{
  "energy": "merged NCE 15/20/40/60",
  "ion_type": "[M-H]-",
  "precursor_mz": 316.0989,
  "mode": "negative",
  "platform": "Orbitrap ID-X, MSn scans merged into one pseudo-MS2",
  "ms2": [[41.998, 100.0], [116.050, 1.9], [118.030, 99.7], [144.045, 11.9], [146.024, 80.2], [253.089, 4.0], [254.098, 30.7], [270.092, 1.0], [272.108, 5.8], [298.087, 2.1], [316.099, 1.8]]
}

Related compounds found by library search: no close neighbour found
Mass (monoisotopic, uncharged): 317.1052
Possible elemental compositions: C14H21Cl2N3O (0.0 ppm), C20H15NO3 (+3.1 ppm), C7H18Cl2FN9 (+4.9 ppm); 28 CHNOPSFCl formulas within 5 ppm
What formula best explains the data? C20H15NO3
Which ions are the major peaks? 272.108 C19H14NO-, 254.098 C19H12N-, 253.089 C19H11N-, 146.024 C8H4NO2-, 144.045 C9H6NO-, 118.030 C7H4NO-, 41.998 CNO-
Characteristic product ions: 41.998 = cyanate
Structural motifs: lactam; ketone; alcohol; benzene ring
Canonical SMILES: O=C(CC1(O)C(=O)Nc2ccccc21)c1ccc2ccccc2c1
